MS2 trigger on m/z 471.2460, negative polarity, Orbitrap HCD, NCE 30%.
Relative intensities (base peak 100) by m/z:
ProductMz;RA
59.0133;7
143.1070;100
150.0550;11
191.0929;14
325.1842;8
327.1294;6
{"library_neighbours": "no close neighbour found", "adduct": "[M-H]-", "candidate_formulas": "C21H36N4O8 (-0.1 ppm), C24H41ClN2O3S (+1.3 ppm), C22H34F6N2O2 (+1.8 ppm), C22H43ClF2N2S2 (+1.8 ppm), C26H39ClF2O3 (-4.9 ppm); 76 CHNOPSFCl formulas within 5 ppm", "formula": "C21H36N4O8", "fragments": "191.0929 C8H15O5-, 59.0133 C2H3O2-", "class": "Fatty acid esters", "name": "Laninamivir octanoate", "smiles": "CCCCCCCC(=O)OCC(O)C(OC)C1OC(C(=O)O)=CC(N=C(N)N)C1NC(C)=O"}
